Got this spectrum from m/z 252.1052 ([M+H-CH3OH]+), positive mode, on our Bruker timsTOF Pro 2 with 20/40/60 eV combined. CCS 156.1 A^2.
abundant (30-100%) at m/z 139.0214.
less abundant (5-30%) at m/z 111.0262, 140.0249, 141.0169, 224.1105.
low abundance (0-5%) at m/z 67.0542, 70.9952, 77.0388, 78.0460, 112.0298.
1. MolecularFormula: C14H21NO3S
2. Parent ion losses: CO (carbon monoxide) to 224.1105
3. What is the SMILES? COC(=O)C(NC(=O)c1cc(C)sc1C)C(C)(C)C
4. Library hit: methyl (2S)-2-[(2,5-dimethylthiophen-3-yl)formamido]-3,3-dimethylbutanoate
